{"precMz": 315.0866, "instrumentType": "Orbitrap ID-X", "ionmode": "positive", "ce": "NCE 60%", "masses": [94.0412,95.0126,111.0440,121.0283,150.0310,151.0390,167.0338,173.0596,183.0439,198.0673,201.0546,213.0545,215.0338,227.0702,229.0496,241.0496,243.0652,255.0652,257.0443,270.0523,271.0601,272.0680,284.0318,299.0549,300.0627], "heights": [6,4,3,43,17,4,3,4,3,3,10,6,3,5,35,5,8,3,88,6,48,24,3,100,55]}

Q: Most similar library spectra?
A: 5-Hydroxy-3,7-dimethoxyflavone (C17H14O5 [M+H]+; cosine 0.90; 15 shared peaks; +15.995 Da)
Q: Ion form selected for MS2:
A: [M+H]+
Q: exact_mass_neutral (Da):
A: 314.0790
Q: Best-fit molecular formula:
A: C17H14O6
Q: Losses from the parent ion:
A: CH3 (a methyl radical) to 300.0627
Q: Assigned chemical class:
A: Phenylpropanoids and polyketides / Flavonoids
Q: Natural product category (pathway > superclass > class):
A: Shikimates and Phenylpropanoids / Flavonoids
Q: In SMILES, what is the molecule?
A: COc1cc(O)c2c(=O)c(OC)c(-c3ccc(O)cc3)oc2c1
Q: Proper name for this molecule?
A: Kumatakenin
Q: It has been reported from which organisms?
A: Glycyrrhiza glabra, Chiliadenus iphionoides, Glycyrrhiza aspera and others
